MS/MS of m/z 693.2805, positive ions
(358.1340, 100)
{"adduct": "[2M+Na]+", "formula": "C17H19F2N3O2", "instrument": "Bruker timsTOF Pro 2", "collision_energy": "40 eV", "ccs": "261.7"}
